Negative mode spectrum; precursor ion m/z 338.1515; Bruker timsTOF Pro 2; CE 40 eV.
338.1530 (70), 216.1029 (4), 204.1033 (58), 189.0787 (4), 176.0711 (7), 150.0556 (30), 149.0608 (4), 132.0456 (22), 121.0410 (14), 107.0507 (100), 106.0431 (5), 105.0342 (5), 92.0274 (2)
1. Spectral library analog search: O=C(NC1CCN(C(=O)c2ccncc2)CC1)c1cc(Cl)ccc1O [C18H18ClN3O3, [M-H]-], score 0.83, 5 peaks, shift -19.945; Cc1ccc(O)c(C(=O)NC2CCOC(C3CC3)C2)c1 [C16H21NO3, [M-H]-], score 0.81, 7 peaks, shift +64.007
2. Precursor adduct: [M-H]-
3. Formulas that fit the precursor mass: C19H21N3O3 (+1.4 ppm), C17H23F2N3S (+2.1 ppm), C15H25F3NO2P (+3.8 ppm), C18H26ClNO3 (-4.0 ppm), C16H22F5NO (-10.0 ppm); 46 CHNOPSFCl formulas within 10 ppm
4. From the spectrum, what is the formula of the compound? C19H21N3O3
5. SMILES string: C1CC(NC(=O)c2ccc(C)cc2O)CCN1C(=O)c1ccncc1
6. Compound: 2-hydroxy-4-methyl-N-[1-(pyridine-4-carbonyl)piperidin-4-yl]benzamide
